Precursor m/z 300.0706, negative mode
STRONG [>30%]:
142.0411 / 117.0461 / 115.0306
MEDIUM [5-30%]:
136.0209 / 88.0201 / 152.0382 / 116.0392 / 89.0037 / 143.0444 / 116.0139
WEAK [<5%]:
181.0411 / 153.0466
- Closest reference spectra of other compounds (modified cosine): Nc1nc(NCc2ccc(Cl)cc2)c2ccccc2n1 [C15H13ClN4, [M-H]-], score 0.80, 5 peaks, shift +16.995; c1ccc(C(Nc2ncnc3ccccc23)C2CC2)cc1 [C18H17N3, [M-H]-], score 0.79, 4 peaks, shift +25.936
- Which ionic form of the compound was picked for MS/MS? [M-H]-
- Assigned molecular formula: C14H9F2N5O
- Structural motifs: amide, benzene ring, aryl fluoride
- Name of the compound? N-(2,4-difluorophenyl)-4-(1H-1,2,3,4-tetrazol-1-yl)benzamide
- SMILES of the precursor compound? c1cc(C(=O)Nc2ccc(F)cc2F)ccc1-n1cnnn1
- Instrument: Bruker timsTOF Pro 2
- CE: 60 eV
- CCS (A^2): 165.7
